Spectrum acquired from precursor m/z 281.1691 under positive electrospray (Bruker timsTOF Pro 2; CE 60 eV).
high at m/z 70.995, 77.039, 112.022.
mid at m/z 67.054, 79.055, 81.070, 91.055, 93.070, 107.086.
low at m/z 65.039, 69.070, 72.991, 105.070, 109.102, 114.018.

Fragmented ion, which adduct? [M+H]+
Neutral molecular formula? C15H24N2OS
Proposed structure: Cc1nc(CNC(=O)CCCC2CCCCC2)cs1
